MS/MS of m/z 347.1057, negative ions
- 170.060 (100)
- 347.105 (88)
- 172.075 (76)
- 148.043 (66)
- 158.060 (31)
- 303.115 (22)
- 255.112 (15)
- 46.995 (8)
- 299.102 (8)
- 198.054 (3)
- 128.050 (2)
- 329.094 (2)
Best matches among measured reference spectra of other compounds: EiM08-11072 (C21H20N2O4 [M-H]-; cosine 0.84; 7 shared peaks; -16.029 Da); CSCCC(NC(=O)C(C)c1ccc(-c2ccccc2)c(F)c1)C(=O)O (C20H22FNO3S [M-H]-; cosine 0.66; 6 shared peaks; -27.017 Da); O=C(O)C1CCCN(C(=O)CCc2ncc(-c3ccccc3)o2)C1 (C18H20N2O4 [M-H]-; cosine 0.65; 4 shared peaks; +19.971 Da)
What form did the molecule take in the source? [M-H]-
Which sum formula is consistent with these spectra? C17H20N2O4S
Can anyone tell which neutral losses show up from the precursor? CO2 (carbon dioxide) to 303.115, CH4S (methanethiol) to 299.102
Canonical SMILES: CSCCC(NC(=O)Cn1cc(C(C)=O)c2ccccc21)C(=O)O
So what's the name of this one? EiM08-11071
Which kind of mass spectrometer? Orbitrap ID-X
Energy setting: NCE 20%
